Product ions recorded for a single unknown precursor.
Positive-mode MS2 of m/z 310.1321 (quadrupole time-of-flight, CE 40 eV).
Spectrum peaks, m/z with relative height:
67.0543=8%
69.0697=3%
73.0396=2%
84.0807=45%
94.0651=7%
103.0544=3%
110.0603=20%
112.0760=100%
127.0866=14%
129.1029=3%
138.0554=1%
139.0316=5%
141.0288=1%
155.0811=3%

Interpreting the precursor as [M+H]+ gives M = 310.1321 - 1.0073, i.e. 309.1248 Da.
Considering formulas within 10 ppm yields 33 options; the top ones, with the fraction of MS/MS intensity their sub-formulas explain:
C10H17F2N5O4 -0.1 ppm, 99%
C15H20ClN3O2 +1.4 ppm, 99%
C14H20N3O3P +1.9 ppm, 100%
C13H16FN5O3 +3.6 ppm, 100%
C13H19N5O2S -3.6 ppm, 100%
On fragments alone C15H20ClN3O2 and C14H20N3O3P are a draw. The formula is C15H20ClN3O2 (+1.4 ppm, RDBE 7).
Breaking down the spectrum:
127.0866 C6H11N2O+, loss of C9H10ClNO
112.0760 C6H10NO+, loss of C9H11ClN2O
110.0603 C6H8NO+, loss of C9H13ClN2O
84.0807 C5H10N+, loss of C10H11ClN2O2; tetrahydropyridinium (piperidine type)
67.0543 C5H7+, loss of C10H14ClN3O2
Putative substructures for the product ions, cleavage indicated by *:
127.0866 *N1CCC(C(N)=O)CC1
84.0807 *C1CCN(*)CC1
Match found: C15H20ClN3O2 / C1CN(C(=O)NCCc2ccccc2Cl)CCC1C(N)=O
